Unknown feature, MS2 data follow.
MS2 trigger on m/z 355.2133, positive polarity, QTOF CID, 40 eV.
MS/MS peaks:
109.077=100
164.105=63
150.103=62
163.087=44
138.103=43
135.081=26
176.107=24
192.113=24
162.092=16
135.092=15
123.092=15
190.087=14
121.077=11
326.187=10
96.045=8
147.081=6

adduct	[M+H]+
neutral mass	354.2056
precursor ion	C20H27N4O2+
fragments	163.087 C9H11N2O+, 150.103 C8H12N3+, 138.103 C7H12N3+, 135.081 C9H11O+, 109.077 C6H9N2+
formula	C20H26N4O2
rdbe	10
smiles	COc1ccc2c(c1)CN(C(=O)C1CNCC1c1cnn(C)c1C)CC2
